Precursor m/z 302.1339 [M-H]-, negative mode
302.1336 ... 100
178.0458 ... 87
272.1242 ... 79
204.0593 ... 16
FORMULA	C16H21N3OS
SMILES	Cc1sc2ncnc(NC3CCC4(CC3)COC4)c2c1C
INSTRUMENT	Bruker timsTOF Pro 2
COLLISION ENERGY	20/40/60 eV combined
CCS	176.8
